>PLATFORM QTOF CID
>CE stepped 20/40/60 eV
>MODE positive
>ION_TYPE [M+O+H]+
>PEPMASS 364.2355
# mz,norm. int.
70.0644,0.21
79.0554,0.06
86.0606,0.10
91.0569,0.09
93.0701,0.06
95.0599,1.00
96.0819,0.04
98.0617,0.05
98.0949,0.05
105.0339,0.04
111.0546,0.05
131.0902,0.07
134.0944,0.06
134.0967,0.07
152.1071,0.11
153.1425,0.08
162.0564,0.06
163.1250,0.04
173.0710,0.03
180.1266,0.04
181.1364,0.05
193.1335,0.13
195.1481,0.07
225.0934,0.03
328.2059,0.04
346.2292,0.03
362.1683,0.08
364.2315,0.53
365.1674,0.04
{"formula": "C18H29N5O2", "smiles": "CC(=O)N1CCCC1C1CCCN1CC(=O)N(C)Cc1cnn(C)c1"}
